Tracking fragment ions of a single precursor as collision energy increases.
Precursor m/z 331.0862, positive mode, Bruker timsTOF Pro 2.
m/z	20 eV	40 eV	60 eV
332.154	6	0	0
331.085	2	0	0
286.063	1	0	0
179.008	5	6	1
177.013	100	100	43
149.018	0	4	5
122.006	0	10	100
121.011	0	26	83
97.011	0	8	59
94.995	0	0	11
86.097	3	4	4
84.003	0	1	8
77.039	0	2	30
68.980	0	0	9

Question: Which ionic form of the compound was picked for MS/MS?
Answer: [M+H]+
Question: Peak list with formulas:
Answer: 177.013 C8H5N2OS+
Question: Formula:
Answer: C15H14N4O3S
Question: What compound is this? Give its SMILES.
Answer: O=C1CC(N(C(=O)c2cc(-c3cccs3)n[nH]2)C2CC2)C(=O)N1
